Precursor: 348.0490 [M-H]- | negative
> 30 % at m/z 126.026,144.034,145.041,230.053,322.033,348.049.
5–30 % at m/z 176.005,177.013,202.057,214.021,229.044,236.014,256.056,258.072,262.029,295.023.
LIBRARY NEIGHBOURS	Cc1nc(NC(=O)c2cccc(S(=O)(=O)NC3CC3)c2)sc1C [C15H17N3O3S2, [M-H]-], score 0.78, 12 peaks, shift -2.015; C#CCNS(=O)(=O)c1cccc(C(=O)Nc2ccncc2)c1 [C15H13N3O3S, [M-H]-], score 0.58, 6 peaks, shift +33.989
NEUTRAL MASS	349.0555
CANDIDATE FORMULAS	C15H15N3O3S2 (+2.3 ppm), C12H14ClF2N5OS (-3.7 ppm), C11H19F3NO2PS2 (+4.5 ppm); 106 CHNOPSFCl formulas within 10 ppm
FORMULA	C15H15N3O3S2
FRAGMENTS	322.033 C13H12N3O3S2-, 230.053 C12H10N2OS-, 126.026 C5H6N2S-
NEUTRAL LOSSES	C2H2 (acetylene) to 322.033
RDBE	10
SMILES	C#CCNS(=O)(=O)c1cccc(C(=O)Nc2nc(C)c(C)s2)c1
NAME	N-(4,5-dimethyl-1,3-thiazol-2-yl)-3-[(prop-2-yn-1-yl)sulfamoyl]benzamide
INSTRUMENT	Bruker timsTOF Pro 2
COLLISION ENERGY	20/40/60 eV combined
CCS	181.5
